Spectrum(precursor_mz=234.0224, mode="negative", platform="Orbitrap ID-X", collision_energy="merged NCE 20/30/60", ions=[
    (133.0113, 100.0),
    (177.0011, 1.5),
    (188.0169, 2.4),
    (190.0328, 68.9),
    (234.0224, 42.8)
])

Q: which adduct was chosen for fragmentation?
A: [M-H]-
Q: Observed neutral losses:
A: CO2 (carbon dioxide) to 190.0328
Q: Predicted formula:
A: C11H9NO3S
Q: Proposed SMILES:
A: O=C(O)CNC(=O)c1ccc2sccc2c1
